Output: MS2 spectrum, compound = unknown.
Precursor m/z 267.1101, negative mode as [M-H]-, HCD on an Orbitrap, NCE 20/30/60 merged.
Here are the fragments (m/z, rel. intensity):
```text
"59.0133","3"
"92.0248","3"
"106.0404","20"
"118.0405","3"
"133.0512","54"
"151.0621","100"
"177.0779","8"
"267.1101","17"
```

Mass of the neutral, [M-H]- basis: 267.1101 + 1.0073 = 268.1174 Da
7 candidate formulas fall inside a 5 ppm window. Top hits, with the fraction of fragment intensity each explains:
C11H16N4O4 +0.8 ppm, 100%
C11H24O3S2 +2.6 ppm, 58%
C12H12N8 -4.2 ppm, 42%
Unlike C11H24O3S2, C11H16N4O4 can explain m/z 106.0404, namely as C5H4N3-.
The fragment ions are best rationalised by C11H16N4O4 (delta +0.8 ppm, RDBE 6).
Key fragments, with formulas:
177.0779 C8H9N4O-, loss of C3H6O3
151.0621 C6H7N4O-, loss of C5H8O3
106.0404 C5H4N3-, loss of C6H11NO4
92.0248 C4H2N3-, loss of C7H13NO4
It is pentostatin, C11H16N4O4; SMILES string OCC1OC(n2cnc3c2NC=NCC3O)CC1O.
A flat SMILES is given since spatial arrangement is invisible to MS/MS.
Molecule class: Organoheterocyclic compounds > Imidazodiazepines
